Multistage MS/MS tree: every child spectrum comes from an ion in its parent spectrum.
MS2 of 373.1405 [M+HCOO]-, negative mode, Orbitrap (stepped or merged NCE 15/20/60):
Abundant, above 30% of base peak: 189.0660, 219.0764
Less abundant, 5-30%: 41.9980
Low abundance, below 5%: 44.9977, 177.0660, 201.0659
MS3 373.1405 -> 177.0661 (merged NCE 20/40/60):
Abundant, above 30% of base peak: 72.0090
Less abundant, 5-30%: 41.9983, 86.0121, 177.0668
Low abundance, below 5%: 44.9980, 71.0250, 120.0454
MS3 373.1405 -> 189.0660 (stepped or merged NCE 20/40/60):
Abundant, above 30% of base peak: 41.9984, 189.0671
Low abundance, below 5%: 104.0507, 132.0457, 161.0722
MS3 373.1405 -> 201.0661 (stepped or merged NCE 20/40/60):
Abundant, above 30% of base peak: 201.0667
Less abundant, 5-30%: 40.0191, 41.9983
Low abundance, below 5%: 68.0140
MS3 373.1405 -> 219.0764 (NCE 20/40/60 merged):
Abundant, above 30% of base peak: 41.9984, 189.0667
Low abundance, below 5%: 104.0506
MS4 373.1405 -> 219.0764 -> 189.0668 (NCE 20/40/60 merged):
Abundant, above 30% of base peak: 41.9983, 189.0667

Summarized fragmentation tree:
C19H21N2O6- -(C10H12O4)-> C9H9N2O2-
C19H21N2O6- -(C9H12O4)-> C10H9N2O2-
C19H21N2O6- -(C8H12O4)-> C11H9N2O2-
C19H21N2O6- -(C8H10O3)-> C11H11N2O3- -(CH2O)-> C10H9N2O2-
What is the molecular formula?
C18H20N2O4
Which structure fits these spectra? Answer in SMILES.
O=C(NC(CO)C(=O)NCc1ccccc1)OCc1ccccc1
